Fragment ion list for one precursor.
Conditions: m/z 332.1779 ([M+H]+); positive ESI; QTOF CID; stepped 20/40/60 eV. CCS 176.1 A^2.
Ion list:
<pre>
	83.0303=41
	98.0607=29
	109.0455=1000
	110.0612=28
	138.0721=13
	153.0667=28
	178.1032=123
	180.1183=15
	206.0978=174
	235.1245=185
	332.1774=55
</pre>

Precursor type [M+H]+; M(neutral) = 332.1779 - 1.0073 = 331.1706 Da.
Elemental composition C18H22FN3O2 (+3.1 ppm, RDBE 9), picked from 36 formulas within 10 ppm.
Here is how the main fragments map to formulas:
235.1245 C13H16FN2O+, loss of C5H7NO
206.0978 C12H13FNO+, loss of C6H10N2O
178.1032 C11H13FN+, loss of C7H10N2O2
109.0455 C7H6F+, loss of C11H17N3O2; fluorobenzyl
Which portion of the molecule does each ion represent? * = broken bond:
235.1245 *CNC(=O)N(Cc1ccccc1F)C1CCC1
206.0978 *C(=O)N(Cc1ccccc1F)C1CCC1
178.1032 *N(Cc1ccccc1F)C1CCC1
109.0455 *Cc1ccccc1F
Formula C18H22FN3O2 - structure c1cccc(CN(C(=O)NCc2c(C)noc2C)C2CCC2)c1F.
